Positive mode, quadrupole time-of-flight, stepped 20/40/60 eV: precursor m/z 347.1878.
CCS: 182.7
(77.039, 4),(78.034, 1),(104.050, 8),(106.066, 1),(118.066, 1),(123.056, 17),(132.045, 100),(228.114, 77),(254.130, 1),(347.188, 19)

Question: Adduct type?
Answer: [M+H]+
Question: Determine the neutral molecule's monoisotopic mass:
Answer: 346.1794
Question: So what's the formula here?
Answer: C21H22N4O
Question: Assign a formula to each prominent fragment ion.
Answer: 228.114 C13H14N3O+, 132.045 C8H6NO+, 123.056 C6H7N2O+, 104.050 C7H6N+, 77.039 C6H5+
Question: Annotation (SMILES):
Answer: Cc1cc(C(=O)Nc2ccccc2CN2CCc3ccccc32)n(C)n1
